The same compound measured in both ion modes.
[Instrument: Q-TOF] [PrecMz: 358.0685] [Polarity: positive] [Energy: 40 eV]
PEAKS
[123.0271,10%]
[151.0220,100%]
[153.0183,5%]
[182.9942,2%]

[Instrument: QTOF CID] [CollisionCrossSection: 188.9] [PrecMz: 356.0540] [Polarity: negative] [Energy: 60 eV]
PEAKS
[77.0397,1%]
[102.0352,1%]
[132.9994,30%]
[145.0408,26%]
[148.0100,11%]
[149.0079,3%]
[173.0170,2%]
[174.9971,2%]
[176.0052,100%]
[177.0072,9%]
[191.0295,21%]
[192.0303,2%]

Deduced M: 357.0612 from 358.0685 as [M+H]+, 357.0613 from 356.0540 as [M-H]-.
What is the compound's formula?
C17H15N3O2S2
Main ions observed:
from the [M+H]+ precursor, 151.0220 C8H7OS+, 123.0271 C7H7S+
Please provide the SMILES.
COc1cccc(-c2nsc(NC(=O)c3ccccc3SC)n2)c1
